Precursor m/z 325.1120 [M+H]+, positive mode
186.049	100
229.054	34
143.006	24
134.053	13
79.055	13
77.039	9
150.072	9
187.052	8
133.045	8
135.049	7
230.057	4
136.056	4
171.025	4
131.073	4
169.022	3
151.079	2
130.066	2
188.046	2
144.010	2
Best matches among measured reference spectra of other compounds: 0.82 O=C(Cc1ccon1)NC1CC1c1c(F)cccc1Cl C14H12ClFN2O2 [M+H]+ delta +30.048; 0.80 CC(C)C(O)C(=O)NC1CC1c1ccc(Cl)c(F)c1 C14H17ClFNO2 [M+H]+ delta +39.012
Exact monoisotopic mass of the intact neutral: 324.1041
Candidate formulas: C16H18ClFN2O2 (+2.0 ppm), C10H19F3O8 (+4.7 ppm), C14H20N4OS2 (-9.7 ppm); 62 CHNOPSFCl formulas within 10 ppm
Proposed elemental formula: C16H18ClFN2O2
Notes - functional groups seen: alcohol; urea; benzene ring; aryl fluoride; aryl chloride
SMILES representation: O=C(NC1C=CC(CO)C1)NC1CC1c1c(F)cccc1Cl
Which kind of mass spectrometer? Bruker timsTOF Pro 2
CE: stepped 20/40/60 eV
CCS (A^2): 173.7
